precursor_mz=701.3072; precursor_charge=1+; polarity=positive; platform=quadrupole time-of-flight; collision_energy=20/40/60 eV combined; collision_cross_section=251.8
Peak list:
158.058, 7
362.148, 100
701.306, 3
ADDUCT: [2M+Na]+
NEUTRAL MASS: 339.1583
FORMULA: C19H21N3O3
SMILES: Cc1cc(C)c(CNC(=O)C2CC(=O)N(c3ccccc3)C2)c(=O)[nH]1
